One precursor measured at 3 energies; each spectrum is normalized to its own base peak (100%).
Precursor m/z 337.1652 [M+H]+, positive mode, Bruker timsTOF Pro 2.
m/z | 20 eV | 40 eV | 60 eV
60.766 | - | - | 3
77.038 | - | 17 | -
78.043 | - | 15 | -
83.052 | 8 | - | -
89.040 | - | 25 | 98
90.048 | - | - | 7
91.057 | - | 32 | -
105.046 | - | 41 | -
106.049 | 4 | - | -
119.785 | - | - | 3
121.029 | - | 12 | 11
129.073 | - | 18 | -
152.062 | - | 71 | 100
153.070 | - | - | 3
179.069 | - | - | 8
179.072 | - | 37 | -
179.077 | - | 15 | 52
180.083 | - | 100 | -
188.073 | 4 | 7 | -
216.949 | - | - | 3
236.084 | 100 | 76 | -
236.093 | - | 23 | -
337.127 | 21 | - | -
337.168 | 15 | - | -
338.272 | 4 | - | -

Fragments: 236.084 C14H10N3O+, 180.083 C13H10N+, 89.040 C7H5+, 77.038 C6H5+
Formula: C19H20N4O2
Smiles: O=C(NC1CCOCC1)c1ccc(Cn2nnc3ccccc32)cc1
